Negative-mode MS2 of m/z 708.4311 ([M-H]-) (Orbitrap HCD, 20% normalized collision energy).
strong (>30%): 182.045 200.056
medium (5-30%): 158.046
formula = C38H63NO11
class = Prenol lipids / Triterpenoids
np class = Terpenoids / Triterpenoids / Lanostane, Tirucallane and Euphane triterpenoids
name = Fasciculic acid C
smiles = CC(O)(CC(=O)NCC(=O)O)CC(=O)OC1C(O)CC2(C)C3=C(CCC2C1(C)C)C1(C)CCC(C(CO)CCC(O)C(C)(C)O)C1(C)C(O)C3
reported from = Hypholoma fasciculare
